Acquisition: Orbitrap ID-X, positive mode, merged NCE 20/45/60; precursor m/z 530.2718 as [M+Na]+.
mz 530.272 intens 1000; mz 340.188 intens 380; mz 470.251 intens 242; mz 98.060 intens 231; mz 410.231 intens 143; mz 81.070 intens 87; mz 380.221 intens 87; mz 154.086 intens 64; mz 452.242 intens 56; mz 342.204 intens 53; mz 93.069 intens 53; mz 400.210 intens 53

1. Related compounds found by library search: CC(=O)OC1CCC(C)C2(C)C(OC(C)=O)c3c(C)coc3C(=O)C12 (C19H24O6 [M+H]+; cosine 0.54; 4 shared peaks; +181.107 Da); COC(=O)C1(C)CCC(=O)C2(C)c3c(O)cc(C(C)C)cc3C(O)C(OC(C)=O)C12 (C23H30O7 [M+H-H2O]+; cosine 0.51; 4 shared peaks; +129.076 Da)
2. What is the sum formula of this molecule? C27H41NO8
3. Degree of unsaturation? 8
4. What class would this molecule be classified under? Lipids and lipid-like molecules / Fatty Acyls
5. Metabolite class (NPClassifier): Fatty acids / Fatty amides
6. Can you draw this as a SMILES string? CC(=O)OC(C)C=CC(=O)NC1CC(C)C(CC=C(C)C=CC2OC(C)(O)CC3(CO3)C2O)OC1C
7. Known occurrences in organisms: Burkholderia thailandensis
